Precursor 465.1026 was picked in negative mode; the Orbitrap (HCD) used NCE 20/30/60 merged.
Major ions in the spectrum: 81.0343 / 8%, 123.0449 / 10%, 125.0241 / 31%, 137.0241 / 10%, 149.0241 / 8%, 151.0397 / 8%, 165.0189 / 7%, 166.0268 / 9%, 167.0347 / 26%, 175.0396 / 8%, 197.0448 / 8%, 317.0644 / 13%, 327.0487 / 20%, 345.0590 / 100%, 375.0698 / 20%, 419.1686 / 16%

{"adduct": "[M-H]-", "neutral_mass": "466.1111", "formula": "C21H22O12", "smiles": "O=C1c2c(cc(O)c(C3OC(CO)C(O)C(O)C3O)c2O)OC(c2ccc(O)c(O)c2)C1O", "name": "Ulmoside A"}
